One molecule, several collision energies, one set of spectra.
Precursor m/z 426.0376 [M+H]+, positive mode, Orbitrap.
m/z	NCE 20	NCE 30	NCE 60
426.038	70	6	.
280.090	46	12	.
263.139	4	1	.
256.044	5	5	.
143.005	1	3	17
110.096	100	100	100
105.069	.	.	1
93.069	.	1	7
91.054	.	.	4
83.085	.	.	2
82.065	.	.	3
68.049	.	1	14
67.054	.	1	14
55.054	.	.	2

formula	C18H18BrClFN3O
smiles	c1c(Br)cnn1C1CC2CCC(C1)N2C(=O)Cc1c(F)cccc1Cl
